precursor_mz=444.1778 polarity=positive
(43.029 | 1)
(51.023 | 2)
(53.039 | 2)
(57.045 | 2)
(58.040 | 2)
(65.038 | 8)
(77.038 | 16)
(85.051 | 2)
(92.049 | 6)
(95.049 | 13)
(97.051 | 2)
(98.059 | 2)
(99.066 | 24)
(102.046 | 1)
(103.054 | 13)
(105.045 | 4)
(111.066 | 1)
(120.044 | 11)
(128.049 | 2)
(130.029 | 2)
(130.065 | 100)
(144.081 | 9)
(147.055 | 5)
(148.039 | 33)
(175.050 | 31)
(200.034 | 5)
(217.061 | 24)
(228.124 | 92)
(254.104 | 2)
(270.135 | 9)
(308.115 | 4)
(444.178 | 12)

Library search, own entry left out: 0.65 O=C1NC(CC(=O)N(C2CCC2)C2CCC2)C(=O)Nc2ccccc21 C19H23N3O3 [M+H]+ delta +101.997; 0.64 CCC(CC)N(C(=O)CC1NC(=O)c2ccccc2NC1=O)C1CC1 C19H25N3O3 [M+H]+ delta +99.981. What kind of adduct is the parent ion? [M+H]+. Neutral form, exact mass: 443.1706. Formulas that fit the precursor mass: C23H21N7O3 (-0.1 ppm), C21H31FNO4PS (+2.2 ppm), C18H24F3N7OS (-2.2 ppm); 91 CHNOPSFCl formulas within 5 ppm. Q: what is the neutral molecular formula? C23H21N7O3. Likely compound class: Organoheterocyclic compounds / Benzodiazepines. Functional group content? amide; lactam; benzene ring; indole. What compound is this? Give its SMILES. O=C(CC1NC(=O)c2ccccc2NC1=O)Nc1n[nH]c(CCc2c[nH]c3ccccc23)n1. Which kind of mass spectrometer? Orbitrap ID-X, MSn scans merged into one pseudo-MS2. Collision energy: merged NCE 20/30/40/60.
